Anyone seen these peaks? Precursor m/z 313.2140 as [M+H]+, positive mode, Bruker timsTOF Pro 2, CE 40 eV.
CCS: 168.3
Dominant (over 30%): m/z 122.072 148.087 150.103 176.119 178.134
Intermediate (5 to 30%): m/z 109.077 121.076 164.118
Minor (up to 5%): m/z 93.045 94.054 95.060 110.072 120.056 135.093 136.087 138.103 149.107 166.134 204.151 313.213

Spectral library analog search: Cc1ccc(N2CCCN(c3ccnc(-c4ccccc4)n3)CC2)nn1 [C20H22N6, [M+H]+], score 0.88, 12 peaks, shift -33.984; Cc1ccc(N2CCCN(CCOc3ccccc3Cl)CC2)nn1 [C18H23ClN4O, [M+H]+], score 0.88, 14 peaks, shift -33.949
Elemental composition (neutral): C17H24N6
Candidate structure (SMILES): CCc1nc(C)cc(N2CCCN(c3ccc(C)nn3)CC2)n1
